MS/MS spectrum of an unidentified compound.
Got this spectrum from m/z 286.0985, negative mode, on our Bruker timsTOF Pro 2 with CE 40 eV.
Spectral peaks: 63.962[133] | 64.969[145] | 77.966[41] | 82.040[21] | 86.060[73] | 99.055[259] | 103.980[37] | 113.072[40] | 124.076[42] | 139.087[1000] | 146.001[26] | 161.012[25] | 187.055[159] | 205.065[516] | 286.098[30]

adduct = [M-H]-
neutral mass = 287.1052
precursor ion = C10H16N5O3S-
formula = C10H17N5O3S
smiles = CC(C)N1CCC(NS(=O)(=O)c2cnnn2C)C1=O
